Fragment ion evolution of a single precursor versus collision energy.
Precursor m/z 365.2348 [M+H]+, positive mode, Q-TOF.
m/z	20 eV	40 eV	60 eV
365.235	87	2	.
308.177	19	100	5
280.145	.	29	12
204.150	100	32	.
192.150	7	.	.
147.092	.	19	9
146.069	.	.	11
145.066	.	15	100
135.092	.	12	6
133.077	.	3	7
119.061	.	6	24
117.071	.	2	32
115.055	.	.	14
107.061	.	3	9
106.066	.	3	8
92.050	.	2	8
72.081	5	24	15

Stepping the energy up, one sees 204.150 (C12H18N3+) lose its lead to 145.066 (C10H9O+).
Q: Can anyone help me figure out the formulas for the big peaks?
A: 308.177 C19H22N3O+, 280.145 C17H18N3O+, 204.150 C12H18N3+, 147.092 C9H11N2+, 145.066 C10H9O+, 135.092 C8H11N2+, 119.061 C7H7N2+, 117.071 C9H9+
Q: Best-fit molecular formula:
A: C22H28N4O
Q: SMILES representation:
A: CN1CCCN(c2ccc(CNC(=O)c3ccc4c(c3)CCC4)cn2)CC1
